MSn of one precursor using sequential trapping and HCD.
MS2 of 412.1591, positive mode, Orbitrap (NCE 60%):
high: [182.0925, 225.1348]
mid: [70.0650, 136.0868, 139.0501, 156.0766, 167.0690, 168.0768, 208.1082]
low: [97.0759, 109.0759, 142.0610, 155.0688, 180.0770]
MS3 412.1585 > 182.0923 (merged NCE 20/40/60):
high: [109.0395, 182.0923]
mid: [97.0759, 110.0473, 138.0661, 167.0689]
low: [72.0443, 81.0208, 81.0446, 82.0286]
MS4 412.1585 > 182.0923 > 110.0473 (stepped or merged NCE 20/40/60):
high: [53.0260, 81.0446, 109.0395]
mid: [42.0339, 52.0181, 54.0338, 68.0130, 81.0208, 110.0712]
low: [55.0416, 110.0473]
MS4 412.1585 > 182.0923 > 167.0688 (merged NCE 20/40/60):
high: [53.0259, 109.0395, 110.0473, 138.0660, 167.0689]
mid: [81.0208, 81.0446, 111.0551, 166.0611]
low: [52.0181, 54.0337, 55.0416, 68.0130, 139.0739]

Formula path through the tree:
C18H21F3N5O3+ -(C10H9F3N2O)-> C8H12N3O2+ -(C3H6NO)-> C5H6N2O+
C18H21F3N5O3+ -(C10H9F3N2O)-> C8H12N3O2+ -(CH3)-> C7H9N3O2+
Question: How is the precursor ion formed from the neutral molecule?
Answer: [M+H]+
Question: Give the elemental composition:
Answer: C18H20F3N5O3
Question: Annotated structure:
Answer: c1(N2CCN(C(=O)Nc3cccc(C(F)(F)F)c3)CC2)cc(OC)nc(OC)n1
